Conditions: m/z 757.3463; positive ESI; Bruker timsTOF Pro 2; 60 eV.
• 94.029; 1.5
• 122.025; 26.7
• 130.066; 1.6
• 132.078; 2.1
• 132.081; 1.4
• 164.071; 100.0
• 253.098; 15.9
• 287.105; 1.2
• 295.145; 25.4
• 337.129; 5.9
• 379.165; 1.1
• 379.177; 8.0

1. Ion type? [2M+H]+
2. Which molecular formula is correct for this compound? C21H22N4O3
3. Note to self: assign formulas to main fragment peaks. 379.177 C21H23N4O3+; 337.129 C18H17N4O3+; 295.145 C18H19N2O2+; 253.098 C15H13N2O2+; 164.071 C9H10NO2+; 122.025 C6H4NO2+
4. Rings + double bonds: 13
5. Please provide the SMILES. Cc1nnc(C2Cc3ccccc3CN2C(=O)c2cncc(OC(C)C)c2)o1
